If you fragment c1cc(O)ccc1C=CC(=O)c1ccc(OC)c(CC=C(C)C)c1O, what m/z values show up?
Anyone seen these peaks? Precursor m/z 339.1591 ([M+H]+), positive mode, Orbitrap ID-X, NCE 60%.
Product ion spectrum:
above 30% of base peak: m/z 105.0335 [C7H5O+] 133.0284 [C8H5O2+] 163.0391 [C9H7O3+] 181.0497
below 5%: m/z 77.0385 [C6H5+] 95.0491 [C6H7O+]
